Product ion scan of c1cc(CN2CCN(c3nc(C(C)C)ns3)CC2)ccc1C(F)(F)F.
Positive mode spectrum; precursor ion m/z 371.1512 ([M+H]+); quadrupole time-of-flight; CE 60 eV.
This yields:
s (above 30% of base peak): 159.0425 [C8H6F3+],109.0457 [C7H6F+]. m (5-30%): 144.0599 [C5H10N3S+]. w (below 5%): 102.0376,139.0362 [C8H5F2+],119.0303 [C8H4F+],171.0083,83.0609 [C4H7N2+],156.0600 [C6H10N3S+],129.0491 [C5H9N2S+],101.0181,170.0756 [C7H12N3S+].
CCS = 193.4
